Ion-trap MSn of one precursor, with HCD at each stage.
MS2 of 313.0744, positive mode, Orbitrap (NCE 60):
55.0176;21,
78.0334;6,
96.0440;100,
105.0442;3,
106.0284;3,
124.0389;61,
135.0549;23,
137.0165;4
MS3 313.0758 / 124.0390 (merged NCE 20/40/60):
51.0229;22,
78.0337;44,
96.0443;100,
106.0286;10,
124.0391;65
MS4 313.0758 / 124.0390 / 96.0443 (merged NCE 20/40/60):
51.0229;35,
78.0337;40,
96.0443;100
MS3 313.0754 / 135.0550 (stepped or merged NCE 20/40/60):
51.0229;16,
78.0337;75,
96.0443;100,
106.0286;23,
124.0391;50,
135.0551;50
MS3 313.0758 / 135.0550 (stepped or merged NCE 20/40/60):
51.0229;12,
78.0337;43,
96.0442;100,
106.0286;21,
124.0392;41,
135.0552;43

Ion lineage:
C15H13N4O2S+, minus C8H6N2OS gives C7H7N2O+
C15H13N4O2S+, minus C8H6N2OS gives C7H7N2O+
Question: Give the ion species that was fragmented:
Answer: [M+H]+
Question: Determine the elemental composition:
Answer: C15H12N4O2S
Question: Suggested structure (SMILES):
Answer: O=C(c1cccnc1)N1CC(c2nc(-c3ccsc3)no2)C1
